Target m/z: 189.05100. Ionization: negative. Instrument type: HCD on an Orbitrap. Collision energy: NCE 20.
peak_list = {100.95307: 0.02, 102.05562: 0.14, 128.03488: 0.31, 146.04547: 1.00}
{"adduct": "[M-H]-", "formula": "C6H10N2O5", "precursor_ion": "C6H9N2O5-", "class": "Carboxylic acids and derivatives / Amino acids, peptides, and analogues", "name": "Carglumic acid", "smiles": "O=C(O)CCC(NC(N)=O)C(=O)O", "reported_from": "Homo sapiens, Caenorhabditis elegans"}
